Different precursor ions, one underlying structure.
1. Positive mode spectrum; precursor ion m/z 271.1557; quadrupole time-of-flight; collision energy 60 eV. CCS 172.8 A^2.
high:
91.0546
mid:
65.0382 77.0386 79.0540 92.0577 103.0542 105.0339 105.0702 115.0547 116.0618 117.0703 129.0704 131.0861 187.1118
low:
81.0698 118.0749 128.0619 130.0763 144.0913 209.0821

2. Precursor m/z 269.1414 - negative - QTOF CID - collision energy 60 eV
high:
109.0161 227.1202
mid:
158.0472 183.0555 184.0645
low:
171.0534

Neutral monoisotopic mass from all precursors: 270.1484 from 271.1557 as [M+H]+; 270.1487 from 269.1414 as [M-H]-.
Q: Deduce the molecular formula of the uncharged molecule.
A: C15H18N4O
Q: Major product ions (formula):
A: from the [M+H]+ precursor, 129.0704 C10H9+, 117.0703 C9H9+, 115.0547 C9H7+, 91.0546 C7H7+, 77.0386 C6H5+
Q: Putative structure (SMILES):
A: O=C(Nc1nnc[nH]1)c1ccc(C2CCCCC2)cc1
